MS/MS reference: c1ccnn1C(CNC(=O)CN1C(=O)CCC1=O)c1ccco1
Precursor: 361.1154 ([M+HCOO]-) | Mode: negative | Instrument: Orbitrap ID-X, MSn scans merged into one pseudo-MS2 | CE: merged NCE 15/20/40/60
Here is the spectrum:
s, >30%: 44.9977,67.0300 [C3H3N2-],155.0460 [C6H7N2O3-],315.1091 [C15H15N4O4-]
m, 5-30%: 41.9983 [CNO-],98.0247 [C4H4NO2-],109.0408 [C5H5N2O-],137.0355 [C6H5N2O2-]
